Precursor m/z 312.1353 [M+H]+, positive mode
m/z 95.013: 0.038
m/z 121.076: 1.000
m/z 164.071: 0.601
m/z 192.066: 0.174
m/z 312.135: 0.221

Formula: C17H17N3O3
Fragments: 192.066 C10H10NO3+, 164.071 C9H10NO2+, 121.076 C7H9N2+, 95.013 C5H3O2+
Smiles: O=C(C1CCCN1C(=O)c1ccco1)N1CCc2cnccc21
Instrument: Bruker timsTOF Pro 2
Collision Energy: 20 eV
